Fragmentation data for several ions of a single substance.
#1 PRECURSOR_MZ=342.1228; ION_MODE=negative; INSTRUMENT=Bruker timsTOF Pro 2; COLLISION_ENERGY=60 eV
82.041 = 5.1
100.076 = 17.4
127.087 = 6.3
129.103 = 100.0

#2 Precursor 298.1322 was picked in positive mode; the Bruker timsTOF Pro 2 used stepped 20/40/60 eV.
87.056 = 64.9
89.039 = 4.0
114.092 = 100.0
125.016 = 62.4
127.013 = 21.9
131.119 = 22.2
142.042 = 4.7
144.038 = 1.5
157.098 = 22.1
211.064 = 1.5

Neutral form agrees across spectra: 297.1246 from 342.1228 as [M+HCOO]-, 297.1249 from 298.1322 as [M+H]+.
Question: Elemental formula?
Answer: C14H20ClN3O2
Question: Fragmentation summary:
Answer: from the [M+H]+ precursor, 157.098 C7H13N2O2+, 131.119 C6H15N2O+, 125.016 C7H6Cl+, 114.092 C6H12NO+, 87.056 C3H7N2O+
Question: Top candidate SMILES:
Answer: CC(C)C(=O)NCCNC(=O)NCc1ccc(Cl)cc1
